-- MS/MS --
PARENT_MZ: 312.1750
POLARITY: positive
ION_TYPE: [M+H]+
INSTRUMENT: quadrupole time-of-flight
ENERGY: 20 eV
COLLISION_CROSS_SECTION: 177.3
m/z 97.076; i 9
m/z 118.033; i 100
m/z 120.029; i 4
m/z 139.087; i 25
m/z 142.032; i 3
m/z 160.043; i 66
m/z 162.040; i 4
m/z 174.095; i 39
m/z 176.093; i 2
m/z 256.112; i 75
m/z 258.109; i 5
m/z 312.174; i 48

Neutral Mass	311.1667
Candidate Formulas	C12H26FN3O3S (-0.5 ppm), C15H25N3O2S (+3.1 ppm), C12H24ClF2N5 (-3.6 ppm), C16H26NO3P (+8.7 ppm), C12H21N7O3 (-9.2 ppm); 25 CHNOPSFCl formulas within 10 ppm
Formula	C15H25N3O2S
Fragments	256.112 C11H18N3O2S+, 160.043 C6H10NO2S+, 118.033 C4H8NOS+
Groups	amide, thioether, morpholine, pyrazole
Smiles	Cc1n[nH]c(C)c1C1COCCN1C(=O)CSC(C)(C)C
Name	2-(tert-butylsulfanyl)-1-[3-(3,5-dimethyl-1H-pyrazol-4-yl)morpholin-4-yl]ethan-1-one
